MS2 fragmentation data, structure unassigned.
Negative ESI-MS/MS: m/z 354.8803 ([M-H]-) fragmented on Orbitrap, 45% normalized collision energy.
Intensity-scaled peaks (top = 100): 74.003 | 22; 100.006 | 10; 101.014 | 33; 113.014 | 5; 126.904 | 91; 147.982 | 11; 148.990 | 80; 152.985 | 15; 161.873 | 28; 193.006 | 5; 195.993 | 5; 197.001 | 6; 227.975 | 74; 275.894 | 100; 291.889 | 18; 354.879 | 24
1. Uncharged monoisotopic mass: 355.8883
2. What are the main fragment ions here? 275.894 C7H2ClIN2-; 227.975 C8H5ClN2O2S-; 193.006 C8H5N2O2S-; 148.990 C7H2ClN2-; 147.982 C7HClN2-; 126.904 I-; 113.014 C7HN2-
3. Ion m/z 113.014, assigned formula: C7HN2-
4. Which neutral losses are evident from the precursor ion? I (an iodine radical) to 227.975
5. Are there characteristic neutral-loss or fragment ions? 126.904 = iodide
6. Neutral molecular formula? C8H6ClIN2O2S
7. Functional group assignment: sulfone, benzene ring, imidazole, aryl chloride
8. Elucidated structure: CS(=O)(=O)c1nc2cc(I)c(Cl)cc2[nH]1
